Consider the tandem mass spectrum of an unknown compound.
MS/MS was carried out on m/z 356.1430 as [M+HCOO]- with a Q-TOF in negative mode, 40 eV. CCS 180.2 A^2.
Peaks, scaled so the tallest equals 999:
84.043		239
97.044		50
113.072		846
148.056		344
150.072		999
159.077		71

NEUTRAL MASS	311.1445
PRECURSOR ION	C16H20F2N3O4-
FRAGMENTS	150.072 C9H9FN-; 148.056 C9H7FN-; 113.072 C5H9N2O-; 97.044 C6H6F-
FORMULA	C15H19F2N3O2
RDBE	7
GROUPS	amide, urea, benzene ring, aryl fluoride
NAME	N-[2-(2,4-difluorophenyl)propyl]-3-acetamidoazetidine-1-carboxamide
SMILES	CC(=O)NC1CN(C(=O)NCC(C)c2ccc(F)cc2F)C1
